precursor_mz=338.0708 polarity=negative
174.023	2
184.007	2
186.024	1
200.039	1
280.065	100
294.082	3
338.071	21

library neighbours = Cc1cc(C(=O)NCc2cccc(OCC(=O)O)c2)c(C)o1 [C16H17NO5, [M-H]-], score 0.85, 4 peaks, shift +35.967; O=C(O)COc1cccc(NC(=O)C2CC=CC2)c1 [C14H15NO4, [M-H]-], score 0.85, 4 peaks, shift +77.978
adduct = [M-H]-
candidate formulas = C15H17NO6S (+1.2 ppm), C15H18Cl2F3N (+3.6 ppm), C11H17NO11 (-6.1 ppm), C11H8F3N9O (-6.8 ppm), C13H12ClF2N7 (-8.9 ppm); 89 CHNOPSFCl formulas within 10 ppm
formula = C15H17NO6S
fragments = 280.065 C13H14NO4S-
name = 2-{3-[(2,5-dimethylfuran-3-sulfonamido)methyl]phenoxy}acetic acid
smiles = Cc1cc(S(=O)(=O)NCc2cccc(OCC(=O)O)c2)c(C)o1
instrument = Bruker timsTOF Pro 2
collision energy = 20 eV
ccs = 170.7
